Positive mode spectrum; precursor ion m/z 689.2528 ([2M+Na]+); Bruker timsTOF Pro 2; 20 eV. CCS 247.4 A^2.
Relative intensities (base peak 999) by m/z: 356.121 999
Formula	C17H20FN3OS
Rdbe	9
